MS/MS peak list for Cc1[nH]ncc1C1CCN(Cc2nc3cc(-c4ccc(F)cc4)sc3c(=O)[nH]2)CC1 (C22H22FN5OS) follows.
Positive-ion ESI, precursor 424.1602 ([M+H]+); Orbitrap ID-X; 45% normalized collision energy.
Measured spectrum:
++ 5-30%	44.0494 [C2H6N+]
+++ 30-100%	70.0649 [C4H8N+]	135.0916 [C8H11N2+]	178.1340 [C10H16N3+]
